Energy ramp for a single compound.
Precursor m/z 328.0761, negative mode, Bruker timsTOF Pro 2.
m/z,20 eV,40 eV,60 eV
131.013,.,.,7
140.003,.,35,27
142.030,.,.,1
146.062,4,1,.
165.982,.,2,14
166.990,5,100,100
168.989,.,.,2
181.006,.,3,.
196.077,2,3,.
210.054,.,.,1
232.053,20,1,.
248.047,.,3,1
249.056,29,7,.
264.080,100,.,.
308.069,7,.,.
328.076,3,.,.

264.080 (C14H15ClNO2-) rules the low-energy spectrum, and 166.990 (C8H4ClO2-) rules the high-energy one.
{"adduct": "[M-H]-", "fragments": "264.080 C14H15ClNO2-, 249.056 C13H10FO4-, 232.053 C13H11ClNO-, 166.990 C8H4ClO2-, 165.982 C8H3ClO2-, 140.003 C7H5ClO-", "formula": "C15H17ClFNO4", "name": "1-[2-(5-chloro-2-methoxyphenyl)acetyl]-3-(fluoromethyl)pyrrolidine-3-carboxylic acid", "smiles": "c1(OC)ccc(Cl)cc1CC(=O)N1CCC(CF)(C(=O)O)C1"}
